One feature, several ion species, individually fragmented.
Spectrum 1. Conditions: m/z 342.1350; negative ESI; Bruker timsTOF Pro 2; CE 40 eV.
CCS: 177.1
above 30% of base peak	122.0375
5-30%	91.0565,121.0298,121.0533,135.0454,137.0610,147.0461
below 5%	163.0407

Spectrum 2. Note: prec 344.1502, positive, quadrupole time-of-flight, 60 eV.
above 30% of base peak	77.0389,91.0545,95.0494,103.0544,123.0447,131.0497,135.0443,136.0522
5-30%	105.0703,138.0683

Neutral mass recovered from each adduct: 343.1423 from 342.1350 as [M-H]-; 343.1429 from 344.1502 as [M+H]+.
{"formula": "C19H21NO5", "fragments": "from the [M-H]- precursor, 147.0461 C9H7O2-, 137.0610 C8H9O2-, 135.0454 C8H7O2-, 122.0375 C7H6O2-, 121.0298 C7H5O2-", "smiles": "COc1cc(C)ccc1OCC(=O)NCCc1ccc(C(=O)O)cc1"}
